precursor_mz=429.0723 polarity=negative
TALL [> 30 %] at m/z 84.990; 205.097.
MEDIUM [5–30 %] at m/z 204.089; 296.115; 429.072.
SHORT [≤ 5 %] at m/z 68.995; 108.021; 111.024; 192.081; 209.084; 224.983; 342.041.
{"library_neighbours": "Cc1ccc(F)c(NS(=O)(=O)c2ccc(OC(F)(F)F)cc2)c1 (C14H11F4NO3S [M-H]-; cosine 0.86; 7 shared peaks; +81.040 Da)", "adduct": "[M-H]-", "formula": "C18H17F3N2O5S", "fragments": "68.995 CF3-", "groups": "methoxy, aniline nitrogen, sulfonamide, carbamate, benzene ring, trifluoromethyl", "smiles": "COC(=O)N1CCc2ccc(NS(=O)(=O)c3ccc(OC(F)(F)F)cc3)cc2C1", "instrument": "Orbitrap ID-X", "collision_energy": "NCE 60"}
